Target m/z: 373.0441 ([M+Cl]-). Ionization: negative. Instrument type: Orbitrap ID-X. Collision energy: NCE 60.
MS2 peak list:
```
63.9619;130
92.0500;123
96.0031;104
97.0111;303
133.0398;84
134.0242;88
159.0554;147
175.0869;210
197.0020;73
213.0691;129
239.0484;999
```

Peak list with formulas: 197.0020 C7H5N2O3S-, 97.0111 C5H5S-, 96.0031 C5H4S-, 92.0500 C6H6N-, 63.9619 O2S-
Interpret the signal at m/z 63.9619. O2S-
Determine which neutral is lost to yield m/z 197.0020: C8H13ClS
Which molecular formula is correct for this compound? C15H18N2O3S2
Which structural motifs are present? amide; sulfonamide; benzene ring; thiophene
SMILES: CC(C)NS(=O)(=O)c1ccc(NC(=O)Cc2cccs2)cc1
